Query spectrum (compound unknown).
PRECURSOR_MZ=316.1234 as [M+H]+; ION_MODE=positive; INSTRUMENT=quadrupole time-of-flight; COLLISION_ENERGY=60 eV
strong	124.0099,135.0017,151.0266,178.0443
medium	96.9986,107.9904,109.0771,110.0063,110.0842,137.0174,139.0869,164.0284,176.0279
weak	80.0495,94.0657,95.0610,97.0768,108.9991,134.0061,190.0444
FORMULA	C15H17N5OS
GROUPS	aniline nitrogen; morpholine; thiophene; pyrazole; pyrimidine
SMILES	Cc1n[nH]c(C)c1C1COCCN1c1ncnc2sccc12
